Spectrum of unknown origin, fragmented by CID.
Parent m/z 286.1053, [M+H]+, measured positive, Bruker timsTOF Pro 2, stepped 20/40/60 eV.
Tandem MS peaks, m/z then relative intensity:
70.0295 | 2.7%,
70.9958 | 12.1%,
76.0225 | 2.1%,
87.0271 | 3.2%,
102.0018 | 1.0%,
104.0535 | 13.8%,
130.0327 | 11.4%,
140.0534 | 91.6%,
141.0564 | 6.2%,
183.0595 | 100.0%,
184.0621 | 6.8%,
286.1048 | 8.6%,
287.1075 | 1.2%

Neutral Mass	285.0970
Precursor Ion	C12H20N3OS2+
Fragments	183.0595 C8H11N2OS+, 140.0534 C7H10NS+, 104.0535 C4H10NS+
Formula	C12H19N3OS2
Rdbe	5
Groups	urea, thioether, thiazole
Name	N-{[2-(propan-2-yl)-1,3-thiazol-4-yl]methyl}thiomorpholine-4-carboxamide
Smiles	CC(C)c1nc(CNC(=O)N2CCSCC2)cs1
